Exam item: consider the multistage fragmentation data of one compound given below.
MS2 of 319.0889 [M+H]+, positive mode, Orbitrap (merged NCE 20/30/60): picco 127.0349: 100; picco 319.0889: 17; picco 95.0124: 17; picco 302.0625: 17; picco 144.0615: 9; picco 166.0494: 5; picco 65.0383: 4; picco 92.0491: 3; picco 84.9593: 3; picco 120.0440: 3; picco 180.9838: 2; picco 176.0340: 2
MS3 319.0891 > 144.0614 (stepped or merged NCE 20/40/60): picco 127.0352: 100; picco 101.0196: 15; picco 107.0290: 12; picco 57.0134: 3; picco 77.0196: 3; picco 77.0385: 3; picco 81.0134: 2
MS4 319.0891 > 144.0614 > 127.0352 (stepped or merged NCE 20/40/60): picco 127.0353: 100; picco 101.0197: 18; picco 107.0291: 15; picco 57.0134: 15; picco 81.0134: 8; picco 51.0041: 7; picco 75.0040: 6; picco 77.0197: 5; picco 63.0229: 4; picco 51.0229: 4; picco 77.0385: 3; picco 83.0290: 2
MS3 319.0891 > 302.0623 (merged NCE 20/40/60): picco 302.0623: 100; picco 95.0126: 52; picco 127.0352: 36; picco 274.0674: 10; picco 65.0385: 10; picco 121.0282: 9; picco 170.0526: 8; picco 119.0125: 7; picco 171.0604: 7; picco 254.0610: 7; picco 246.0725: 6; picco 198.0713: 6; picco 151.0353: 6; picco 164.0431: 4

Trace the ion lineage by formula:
C16H13F2N2O3+ -(C9H5NO3)-> C7H8F2N+ -(H3N)-> C7H5F2+
C16H13F2N2O3+ -(H3N)-> C16H10F2NO3+
Question: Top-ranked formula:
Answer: C16H12F2N2O3
Question: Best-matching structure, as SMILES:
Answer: O=C(Cc1cc(-c2ccco2)on1)NCc1c(F)cccc1F
